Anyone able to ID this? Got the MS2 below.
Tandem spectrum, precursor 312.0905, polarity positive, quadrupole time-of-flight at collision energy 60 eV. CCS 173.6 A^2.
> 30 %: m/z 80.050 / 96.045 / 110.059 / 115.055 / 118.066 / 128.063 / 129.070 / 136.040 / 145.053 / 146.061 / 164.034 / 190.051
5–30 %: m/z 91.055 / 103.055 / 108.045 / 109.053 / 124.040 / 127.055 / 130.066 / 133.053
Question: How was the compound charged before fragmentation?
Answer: [M+H-CH3OH]+
Question: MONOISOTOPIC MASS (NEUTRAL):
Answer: 343.1090
Question: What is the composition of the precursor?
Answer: C14H18NO5S+
Question: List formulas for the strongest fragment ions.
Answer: 164.034 C8H6NO3+; 146.061 C9H8NO+; 145.053 C9H7NO+; 136.040 C7H6NO2+; 80.050 C5H6N+
Question: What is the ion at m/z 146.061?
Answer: C9H8NO+
Question: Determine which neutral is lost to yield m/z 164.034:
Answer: C6H12O2S
Question: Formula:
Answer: C15H21NO6S
Question: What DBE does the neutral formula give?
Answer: 6
Question: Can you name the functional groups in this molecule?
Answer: ester, phenol, methoxy, aniline nitrogen, sulfonamide, benzene ring
Question: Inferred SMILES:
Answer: CCOC(=O)c1ccc(NS(=O)(=O)CC2(OC)CCC2)c(O)c1
